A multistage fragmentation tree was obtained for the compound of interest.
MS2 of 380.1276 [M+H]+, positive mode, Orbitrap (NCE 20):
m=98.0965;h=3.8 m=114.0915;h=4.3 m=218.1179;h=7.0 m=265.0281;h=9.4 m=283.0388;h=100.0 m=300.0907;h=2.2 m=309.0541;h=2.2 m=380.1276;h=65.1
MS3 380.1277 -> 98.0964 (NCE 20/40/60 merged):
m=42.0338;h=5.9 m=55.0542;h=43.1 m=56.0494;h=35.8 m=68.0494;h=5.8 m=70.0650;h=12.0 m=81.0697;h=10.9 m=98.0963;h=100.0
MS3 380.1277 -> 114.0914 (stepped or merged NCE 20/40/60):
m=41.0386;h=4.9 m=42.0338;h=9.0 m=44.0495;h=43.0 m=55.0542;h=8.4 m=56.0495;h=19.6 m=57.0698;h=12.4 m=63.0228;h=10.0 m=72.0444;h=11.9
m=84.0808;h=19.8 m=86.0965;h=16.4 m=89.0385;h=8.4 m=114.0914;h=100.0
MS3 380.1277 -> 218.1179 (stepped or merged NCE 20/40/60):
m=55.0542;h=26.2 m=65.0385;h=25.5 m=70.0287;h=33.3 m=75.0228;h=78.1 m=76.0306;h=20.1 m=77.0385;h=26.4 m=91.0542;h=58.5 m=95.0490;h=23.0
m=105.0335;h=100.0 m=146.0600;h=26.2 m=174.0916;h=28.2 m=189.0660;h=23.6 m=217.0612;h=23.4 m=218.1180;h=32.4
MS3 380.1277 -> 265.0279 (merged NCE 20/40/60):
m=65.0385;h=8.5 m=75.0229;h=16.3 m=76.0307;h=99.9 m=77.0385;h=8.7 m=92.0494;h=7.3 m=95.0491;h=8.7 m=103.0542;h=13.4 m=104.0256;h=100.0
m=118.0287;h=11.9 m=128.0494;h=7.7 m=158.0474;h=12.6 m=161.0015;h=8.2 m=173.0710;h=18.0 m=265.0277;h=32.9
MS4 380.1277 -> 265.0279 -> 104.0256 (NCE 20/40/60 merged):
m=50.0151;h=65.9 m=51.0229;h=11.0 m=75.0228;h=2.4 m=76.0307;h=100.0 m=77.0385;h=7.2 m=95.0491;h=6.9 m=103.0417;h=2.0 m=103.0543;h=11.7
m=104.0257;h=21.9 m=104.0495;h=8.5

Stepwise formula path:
C17H22N3O5S+ -(C11H10N2O5S)-> C6H12N+
C17H22N3O5S+ -(C11H10N2O4S)-> C6H12NO+
C17H22N3O5S+ -(C4H6N2O3S)-> C13H16NO2+
C17H22N3O5S+ -(C6H13NO)-> C11H9N2O4S+ -(C4H5N2O3S)-> C7H4O+
- MolecularFormula: C17H21N3O5S
- Structure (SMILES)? c1(S(=O)(=O)Nc2cc(C)on2)cccc(C(=O)N2CCOCC(C)C2)c1
